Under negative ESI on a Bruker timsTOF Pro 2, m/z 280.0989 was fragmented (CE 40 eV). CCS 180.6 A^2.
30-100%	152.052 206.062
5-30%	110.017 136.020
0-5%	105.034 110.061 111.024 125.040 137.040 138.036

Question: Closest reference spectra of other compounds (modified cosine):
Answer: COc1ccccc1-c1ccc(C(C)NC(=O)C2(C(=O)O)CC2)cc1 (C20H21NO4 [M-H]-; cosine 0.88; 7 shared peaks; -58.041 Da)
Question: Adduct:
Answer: [M-H]-
Question: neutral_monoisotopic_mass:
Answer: 281.1063
Question: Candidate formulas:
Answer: C14H16FNO4 (-0.6 ppm), C10H21ClN3O2P (+0.7 ppm), C15H12FN5 (-5.3 ppm); 26 CHNOPSFCl formulas within 10 ppm
Question: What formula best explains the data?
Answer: C14H16FNO4
Question: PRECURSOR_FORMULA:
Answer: C14H15FNO4-
Question: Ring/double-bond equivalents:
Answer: 7
Question: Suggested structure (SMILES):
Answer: COc1ccc(C(C)NC(=O)C2(C(=O)O)CC2)cc1F
